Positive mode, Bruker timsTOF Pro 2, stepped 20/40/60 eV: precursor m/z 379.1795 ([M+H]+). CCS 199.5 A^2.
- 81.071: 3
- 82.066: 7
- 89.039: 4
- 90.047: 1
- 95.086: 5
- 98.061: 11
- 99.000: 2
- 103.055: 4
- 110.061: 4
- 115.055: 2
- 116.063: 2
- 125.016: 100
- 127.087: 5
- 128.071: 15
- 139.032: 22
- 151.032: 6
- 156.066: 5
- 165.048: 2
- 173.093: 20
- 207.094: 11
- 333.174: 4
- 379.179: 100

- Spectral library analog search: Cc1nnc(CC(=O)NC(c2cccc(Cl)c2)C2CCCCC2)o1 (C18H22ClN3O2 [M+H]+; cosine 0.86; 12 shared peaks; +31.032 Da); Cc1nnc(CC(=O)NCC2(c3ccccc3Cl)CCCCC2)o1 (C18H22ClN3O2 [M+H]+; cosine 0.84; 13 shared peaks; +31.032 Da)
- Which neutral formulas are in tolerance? C20H27ClN2O3 (+3.2 ppm), C10H25ClF2N8O3 (+4.2 ppm), C18H23FN4O4 (+5.0 ppm), C17H27FO8 (+8.5 ppm), C13H26N6O5S (+9.7 ppm); 81 CHNOPSFCl formulas within 10 ppm
- Formula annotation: C20H27ClN2O3
- Give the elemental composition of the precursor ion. C20H28ClN2O3+
- What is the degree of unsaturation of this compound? 8
- Structural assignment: O=C(NC(c1cccc(Cl)c1)C1CCCCC1)C1CCC(C(=O)O)NC1
